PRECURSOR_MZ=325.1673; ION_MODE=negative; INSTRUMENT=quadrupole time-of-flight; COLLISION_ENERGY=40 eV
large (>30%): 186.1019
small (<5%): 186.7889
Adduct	[M-H]-
Candidate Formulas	C18H22N4O2 (+0.9 ppm), C11H22N10S (-1.2 ppm), C15H26ClF3N2 (+2.8 ppm), C13H23ClN8 (+3.5 ppm), C10H23FN6O5 (+9.8 ppm); 33 CHNOPSFCl formulas within 10 ppm
Formula	C18H22N4O2
Fragments	186.1019 C11H12N3-
Groups	amide, lactam, benzene ring, pyrazole
Smiles	Cc1cc(C)n(-c2cccc(NC(=O)CC3CCCC(=O)N3)c2)n1
Name	N-[3-(3,5-dimethyl-1H-pyrazol-1-yl)phenyl]-2-(6-oxopiperidin-2-yl)acetamide
